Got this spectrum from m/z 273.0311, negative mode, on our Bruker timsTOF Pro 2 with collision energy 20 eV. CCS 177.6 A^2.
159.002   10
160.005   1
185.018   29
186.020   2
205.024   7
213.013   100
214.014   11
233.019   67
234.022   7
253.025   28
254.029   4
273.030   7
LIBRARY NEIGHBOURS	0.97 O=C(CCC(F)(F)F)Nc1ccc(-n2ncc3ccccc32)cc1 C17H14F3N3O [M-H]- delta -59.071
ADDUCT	[M-H]-
NEUTRAL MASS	274.0388
CANDIDATE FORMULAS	C11H9F3N2OS (-1.4 ppm), C8H10N4O5S (+4.3 ppm), C11H12FO5P (-8.3 ppm), C11H12F2N2S2 (-9.6 ppm); 50 CHNOPSFCl formulas within 10 ppm
FORMULA	C11H9F3N2OS
SMILES	c1c(NC(=O)CCC(F)(F)F)ccc2sncc12
